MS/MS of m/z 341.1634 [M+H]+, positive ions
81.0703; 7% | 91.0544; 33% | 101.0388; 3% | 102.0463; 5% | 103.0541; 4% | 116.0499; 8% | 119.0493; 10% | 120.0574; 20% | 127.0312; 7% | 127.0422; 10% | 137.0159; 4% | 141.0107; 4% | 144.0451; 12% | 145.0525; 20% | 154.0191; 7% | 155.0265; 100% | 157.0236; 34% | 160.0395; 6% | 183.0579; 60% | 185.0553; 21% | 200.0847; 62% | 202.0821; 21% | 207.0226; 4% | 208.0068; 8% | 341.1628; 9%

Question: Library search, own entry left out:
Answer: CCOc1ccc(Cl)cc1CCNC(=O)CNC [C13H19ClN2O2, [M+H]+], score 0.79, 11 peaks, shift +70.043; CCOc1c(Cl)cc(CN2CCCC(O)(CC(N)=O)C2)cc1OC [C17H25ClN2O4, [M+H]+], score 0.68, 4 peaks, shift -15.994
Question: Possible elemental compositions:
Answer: C17H25ClN2O3 (+2.2 ppm), C15H21F5N2O (-3.8 ppm), C20H21FN2O2 (-7.6 ppm), C14H25FO8 (+8.2 ppm); 49 CHNOPSFCl formulas within 10 ppm
Question: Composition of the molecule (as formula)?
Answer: C17H25ClN2O3
Question: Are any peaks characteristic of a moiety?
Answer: 91.0544 = benzyl/tropylium
Question: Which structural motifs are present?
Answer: alcohol; urea; benzene ring; aryl chloride
Question: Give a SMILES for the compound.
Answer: CCOc1ccc(Cl)cc1CCNC(=O)NC1CCC(O)CC1
Question: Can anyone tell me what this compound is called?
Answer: 3-[2-(5-chloro-2-ethoxyphenyl)ethyl]-1-(4-hydroxycyclohexyl)urea
Question: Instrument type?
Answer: Bruker timsTOF Pro 2
Question: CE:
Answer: stepped 20/40/60 eV
Question: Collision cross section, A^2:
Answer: 182.7
